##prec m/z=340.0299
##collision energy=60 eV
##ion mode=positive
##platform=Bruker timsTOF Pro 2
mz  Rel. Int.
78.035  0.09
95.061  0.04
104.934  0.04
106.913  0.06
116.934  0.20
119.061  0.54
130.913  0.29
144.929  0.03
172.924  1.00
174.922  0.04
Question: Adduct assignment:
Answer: [M+H]+
Question: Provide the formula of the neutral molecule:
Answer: C13H14BrN3O3
Question: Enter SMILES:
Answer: Brc1occc1C(=O)N1CC(OC)CC1c1ncc[nH]1
